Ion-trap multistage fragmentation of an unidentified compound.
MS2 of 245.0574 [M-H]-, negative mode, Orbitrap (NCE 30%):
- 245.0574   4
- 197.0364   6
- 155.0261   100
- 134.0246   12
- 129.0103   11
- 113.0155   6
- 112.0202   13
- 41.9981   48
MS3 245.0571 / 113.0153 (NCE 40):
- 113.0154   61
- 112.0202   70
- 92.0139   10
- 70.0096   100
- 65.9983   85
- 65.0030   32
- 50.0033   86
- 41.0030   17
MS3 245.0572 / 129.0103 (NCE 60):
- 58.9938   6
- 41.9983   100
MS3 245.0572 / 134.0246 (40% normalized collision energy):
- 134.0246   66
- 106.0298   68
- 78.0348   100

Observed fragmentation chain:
C9H10FN2O5-, minus C5H8O4 gives C4H2FN2O-
C9H10FN2O5-, minus C5H8O3 gives C4H2FN2O2-
1. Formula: C9H11FN2O5
2. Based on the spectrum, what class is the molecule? Nucleosides, nucleotides, and analogues > Pyrimidine nucleosides > Pyrimidine 2-deoxyribonucleosides
3. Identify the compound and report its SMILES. C(O)C1OC(n2cc(F)c(=O)[nH]c2=O)CC1O
4. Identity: floxuridine
